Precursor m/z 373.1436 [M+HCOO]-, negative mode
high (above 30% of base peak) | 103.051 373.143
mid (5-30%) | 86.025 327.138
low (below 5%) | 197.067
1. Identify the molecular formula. C15H24N2O4S
2. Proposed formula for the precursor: C16H25N2O6S-
3. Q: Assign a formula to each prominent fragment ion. 327.138 C15H23N2O4S-, 103.051 C3H7N2O2-, 86.025 C3H4NO2-
4. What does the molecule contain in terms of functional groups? sulfone; alcohol; urea; benzene ring
5. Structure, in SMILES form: CC(C)(C)c1ccc(S(=O)(=O)CCNC(=O)NCCO)cc1
6. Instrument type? Bruker timsTOF Pro 2
7. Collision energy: stepped 20/40/60 eV
8. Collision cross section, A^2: 181.0
